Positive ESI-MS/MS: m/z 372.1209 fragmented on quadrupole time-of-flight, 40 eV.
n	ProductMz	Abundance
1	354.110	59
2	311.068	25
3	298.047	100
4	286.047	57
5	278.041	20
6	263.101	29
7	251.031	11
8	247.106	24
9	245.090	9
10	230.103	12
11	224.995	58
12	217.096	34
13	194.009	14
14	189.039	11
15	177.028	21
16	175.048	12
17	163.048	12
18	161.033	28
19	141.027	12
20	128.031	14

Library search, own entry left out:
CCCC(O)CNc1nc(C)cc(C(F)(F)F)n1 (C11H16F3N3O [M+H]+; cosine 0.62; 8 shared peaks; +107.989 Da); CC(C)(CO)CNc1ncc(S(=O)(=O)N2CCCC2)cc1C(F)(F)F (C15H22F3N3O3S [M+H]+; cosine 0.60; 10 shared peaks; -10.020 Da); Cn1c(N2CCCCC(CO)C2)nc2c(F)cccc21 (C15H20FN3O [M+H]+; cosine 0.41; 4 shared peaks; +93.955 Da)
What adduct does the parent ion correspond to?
[M+H]+
Which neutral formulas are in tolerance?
C17H22ClNO6 (+0.2 ppm), C13H20F3N3O4S (+2.6 ppm), C11H17F4N7OS (-4.1 ppm), C18H20ClF2NO3 (+9.8 ppm); 110 CHNOPSFCl formulas within 10 ppm
Formula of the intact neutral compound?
C13H20F3N3O4S
Losses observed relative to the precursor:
H2O (water) to 354.110
Structure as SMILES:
CC(C)(CO)CNc1ncc(S(=O)(=O)NCCO)cc1C(F)(F)F
What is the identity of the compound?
6-[(3-hydroxy-2,2-dimethylpropyl)amino]-N-(2-hydroxyethyl)-5-(trifluoromethyl)pyridine-3-sulfonamide
